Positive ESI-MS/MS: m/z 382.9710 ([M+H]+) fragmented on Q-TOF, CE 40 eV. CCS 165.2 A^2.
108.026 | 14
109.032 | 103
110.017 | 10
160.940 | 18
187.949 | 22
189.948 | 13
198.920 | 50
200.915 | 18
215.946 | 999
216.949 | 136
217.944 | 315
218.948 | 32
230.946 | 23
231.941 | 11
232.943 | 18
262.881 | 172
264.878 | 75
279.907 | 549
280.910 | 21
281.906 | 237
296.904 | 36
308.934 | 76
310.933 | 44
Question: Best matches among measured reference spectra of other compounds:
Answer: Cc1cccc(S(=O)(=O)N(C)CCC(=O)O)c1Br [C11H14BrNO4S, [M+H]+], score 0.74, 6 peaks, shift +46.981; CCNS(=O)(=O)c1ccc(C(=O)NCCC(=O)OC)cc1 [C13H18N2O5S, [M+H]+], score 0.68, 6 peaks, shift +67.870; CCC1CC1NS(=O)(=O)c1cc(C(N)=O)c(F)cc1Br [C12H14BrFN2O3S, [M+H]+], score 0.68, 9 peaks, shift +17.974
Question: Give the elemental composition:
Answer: C11H12BrFN2O5S
Question: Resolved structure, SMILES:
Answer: COC(=O)CCNS(=O)(=O)c1cc(C(N)=O)c(F)cc1Br
